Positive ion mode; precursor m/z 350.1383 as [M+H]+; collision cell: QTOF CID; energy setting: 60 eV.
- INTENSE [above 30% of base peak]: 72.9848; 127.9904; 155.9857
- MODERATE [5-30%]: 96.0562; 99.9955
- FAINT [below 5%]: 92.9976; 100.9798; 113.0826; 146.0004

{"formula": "C16H20ClN5O2", "name": "5-chloro-6-(cyclohexyloxy)-N-[(1-methyl-1H-1,2,4-triazol-3-yl)methyl]pyridine-3-carboxamide", "smiles": "Cn1cnc(CNC(=O)c2cnc(OC3CCCCC3)c(Cl)c2)n1"}
